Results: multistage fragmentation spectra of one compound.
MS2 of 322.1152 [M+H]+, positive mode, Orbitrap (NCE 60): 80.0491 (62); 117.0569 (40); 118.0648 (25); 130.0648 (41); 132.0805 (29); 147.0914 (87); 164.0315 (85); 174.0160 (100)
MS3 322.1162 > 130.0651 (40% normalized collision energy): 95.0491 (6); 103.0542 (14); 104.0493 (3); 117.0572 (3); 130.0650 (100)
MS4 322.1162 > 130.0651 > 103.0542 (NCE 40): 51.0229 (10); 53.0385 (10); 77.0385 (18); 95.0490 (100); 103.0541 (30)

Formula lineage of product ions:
C16H15F3N3O+ -(C7H7F3N2O)-> C9H8N+ -(CHN)-> C8H7+
What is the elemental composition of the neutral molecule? C16H14F3N3O
Enter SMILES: O=C(c1ccc(C(F)(F)F)nc1)N1CCCC1c1cccnc1
